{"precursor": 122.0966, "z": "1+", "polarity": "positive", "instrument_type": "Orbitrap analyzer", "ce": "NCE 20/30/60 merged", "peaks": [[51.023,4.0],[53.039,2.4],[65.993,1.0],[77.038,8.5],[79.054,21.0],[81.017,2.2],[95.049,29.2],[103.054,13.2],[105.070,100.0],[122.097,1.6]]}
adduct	[M+H]+
neutral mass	121.0891
precursor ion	C8H12N+
fragments	105.070 C8H9+, 79.054 C6H7+, 77.038 C6H5+
neutral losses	H3N (ammonia) to 105.070
diagnostic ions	77.038 = phenyl
formula	C8H11N
rdbe	4
class	Phenethylamines
np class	Alkaloids / Tyrosine alkaloids / Phenylethylamines
groups	primary amine; benzene ring
smiles	NCCc1ccccc1
name	Phenethylamine
reported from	Senegalia berlandieri, Homo sapiens, Desmodium triflorum, Alhagi maurorum and 8 more
